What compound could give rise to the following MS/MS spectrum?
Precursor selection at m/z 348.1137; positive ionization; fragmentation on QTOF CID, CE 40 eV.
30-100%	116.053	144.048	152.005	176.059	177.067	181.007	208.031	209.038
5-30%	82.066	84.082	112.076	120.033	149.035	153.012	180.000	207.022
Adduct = [M+H]+
Formula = C15H17N5O3S
Groups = lactam; thioether; benzene ring
Smiles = O=C1NCCCCC1Sc1nnnn1-c1ccc2c(c1)OCCO2
